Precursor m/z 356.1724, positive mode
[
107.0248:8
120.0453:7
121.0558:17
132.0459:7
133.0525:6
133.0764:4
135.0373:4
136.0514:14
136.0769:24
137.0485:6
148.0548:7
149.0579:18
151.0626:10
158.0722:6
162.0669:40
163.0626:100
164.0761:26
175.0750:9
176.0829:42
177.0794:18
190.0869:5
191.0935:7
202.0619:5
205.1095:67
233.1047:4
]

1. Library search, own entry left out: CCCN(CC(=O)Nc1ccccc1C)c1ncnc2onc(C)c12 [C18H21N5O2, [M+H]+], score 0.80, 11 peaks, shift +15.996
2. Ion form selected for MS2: [M+H]+
3. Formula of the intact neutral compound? C18H21N5O3
4. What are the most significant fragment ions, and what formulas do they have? 205.1095 C10H13N4O+; 176.0829 C9H10N3O+; 163.0626 C7H7N4O+
5. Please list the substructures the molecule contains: amide; methoxy; benzene ring; pyrimidine
6. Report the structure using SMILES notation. CCCN(CC(=O)Nc1ccccc1OC)c1ncnc2onc(C)c12
7. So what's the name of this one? N-(2-methoxyphenyl)-2-({3-methyl-[1,2]oxazolo[5,4-d]pyrimidin-4-yl}(propyl)amino)acetamide
8. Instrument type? Bruker timsTOF Pro 2
9. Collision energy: 40 eV
10. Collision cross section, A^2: 189.3
